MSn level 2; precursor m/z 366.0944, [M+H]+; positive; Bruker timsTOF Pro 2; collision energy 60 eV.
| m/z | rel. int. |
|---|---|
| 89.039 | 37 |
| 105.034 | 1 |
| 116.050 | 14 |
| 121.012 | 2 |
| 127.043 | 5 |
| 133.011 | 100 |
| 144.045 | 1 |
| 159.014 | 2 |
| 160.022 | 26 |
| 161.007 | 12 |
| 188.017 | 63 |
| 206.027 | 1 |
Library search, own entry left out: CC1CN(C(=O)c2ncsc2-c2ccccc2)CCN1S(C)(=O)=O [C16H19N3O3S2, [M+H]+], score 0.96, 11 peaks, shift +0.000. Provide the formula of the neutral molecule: C16H19N3O3S2. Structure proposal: CCNS(=O)(=O)C1CCN(C(=O)c2ncsc2-c2ccccc2)C1. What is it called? N-ethyl-1-(5-phenyl-1,3-thiazole-4-carbonyl)pyrrolidine-3-sulfonamide.
